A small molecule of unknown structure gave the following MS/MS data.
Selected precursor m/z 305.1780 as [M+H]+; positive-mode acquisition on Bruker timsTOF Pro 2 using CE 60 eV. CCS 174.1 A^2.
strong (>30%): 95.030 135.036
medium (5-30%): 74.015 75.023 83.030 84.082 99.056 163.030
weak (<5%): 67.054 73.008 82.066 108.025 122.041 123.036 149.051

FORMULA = C16H21FN4O
GROUPS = secondary amine, benzene ring, piperidine, aryl fluoride
SMILES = CC(C)NC1CCN(c2nc(-c3ccc(F)cc3)no2)CC1
